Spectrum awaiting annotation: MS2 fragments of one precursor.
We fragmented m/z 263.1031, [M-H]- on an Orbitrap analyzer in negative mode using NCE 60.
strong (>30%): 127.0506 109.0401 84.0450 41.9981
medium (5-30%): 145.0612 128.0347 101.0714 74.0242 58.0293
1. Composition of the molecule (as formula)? C13H16N2O4
2. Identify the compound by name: Phenylacetylglutamine
3. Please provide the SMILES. C(CC(N)=O)C(NC(=O)Cc1ccccc1)C(=O)O
